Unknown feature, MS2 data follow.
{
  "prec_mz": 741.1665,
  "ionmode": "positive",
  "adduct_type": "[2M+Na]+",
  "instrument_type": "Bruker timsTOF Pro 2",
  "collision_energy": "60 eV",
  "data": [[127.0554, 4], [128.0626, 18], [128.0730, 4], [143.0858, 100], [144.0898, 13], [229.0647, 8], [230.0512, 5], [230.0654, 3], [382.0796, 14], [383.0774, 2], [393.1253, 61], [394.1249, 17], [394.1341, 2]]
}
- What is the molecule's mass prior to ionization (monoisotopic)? 359.0893
- Any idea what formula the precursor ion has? C30H26F8N6NaO6+
- Annotate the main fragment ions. 230.0512 C7H8F3N3NaO+; 127.0554 C7H8FO+
- Write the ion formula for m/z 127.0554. C7H8FO+
- Formula: C15H13F4N3O3
- What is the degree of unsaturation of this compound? 9
- Which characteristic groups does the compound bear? amide; methoxy; benzene ring; pyrazole; trifluoromethyl; aryl fluoride
- Can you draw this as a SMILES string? COc1ccc(C(NC(=O)c2cc3n(n2)CCO3)C(F)(F)F)cc1F
